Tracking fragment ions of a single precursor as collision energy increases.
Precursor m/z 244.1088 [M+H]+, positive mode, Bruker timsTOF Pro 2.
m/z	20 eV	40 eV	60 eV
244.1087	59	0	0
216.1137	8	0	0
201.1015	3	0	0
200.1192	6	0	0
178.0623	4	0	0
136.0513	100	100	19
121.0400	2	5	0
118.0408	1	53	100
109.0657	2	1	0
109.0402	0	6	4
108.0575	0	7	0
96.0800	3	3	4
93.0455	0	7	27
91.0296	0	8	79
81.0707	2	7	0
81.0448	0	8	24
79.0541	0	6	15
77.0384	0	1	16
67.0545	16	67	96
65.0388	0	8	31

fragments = 136.0513 C6H6N3O+; 93.0455 C5H5N2+; 91.0296 C5H3N2+; 81.0448 C4H5N2+; 79.0541 C6H7+; 67.0545 C5H7+; 65.0388 C5H5+
formula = C13H13N3O2
smiles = [nH]1cccc(-c2noc(CC3C=CCC3)n2)c1=O
